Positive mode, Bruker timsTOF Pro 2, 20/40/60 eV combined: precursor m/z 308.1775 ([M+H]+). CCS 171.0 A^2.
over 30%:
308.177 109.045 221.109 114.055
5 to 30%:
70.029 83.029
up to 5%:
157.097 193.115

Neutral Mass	307.1696
Precursor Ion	C16H23FN3O2+
Fragments	221.109 C12H14FN2O+; 114.055 C5H8NO2+; 109.045 C7H6F+
Formula	C16H22FN3O2
Rdbe	7
Smiles	C1CN(C(=O)N2CCN(Cc3cccc(F)c3)CC2)CCO1
Name	4-{4-[(3-fluorophenyl)methyl]piperazine-1-carbonyl}morpholine
